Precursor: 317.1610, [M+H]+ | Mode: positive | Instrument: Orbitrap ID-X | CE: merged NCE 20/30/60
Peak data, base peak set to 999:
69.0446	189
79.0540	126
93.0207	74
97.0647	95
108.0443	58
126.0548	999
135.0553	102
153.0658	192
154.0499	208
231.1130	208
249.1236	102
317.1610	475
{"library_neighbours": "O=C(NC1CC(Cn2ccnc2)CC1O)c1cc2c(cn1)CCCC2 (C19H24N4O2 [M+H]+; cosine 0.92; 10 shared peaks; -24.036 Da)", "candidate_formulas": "C15H28Cl2F2 (+0.4 ppm), C16H20N4O3 (+0.6 ppm), C14H22F2N4S (+1.3 ppm), C10H21N8O2P (+3.8 ppm), C15H24O7 (+4.8 ppm); 19 CHNOPSFCl formulas within 5 ppm", "formula": "C16H20N4O3", "fragments": "231.1130 C13H15N2O2+; 153.0658 C7H9N2O2+; 126.0548 C6H8NO2+", "groups": "amide, alcohol, methoxy, pyridine, imidazole", "smiles": "COc1cccc(C(=O)NC2CC(Cn3ccnc3)CC2O)n1"}
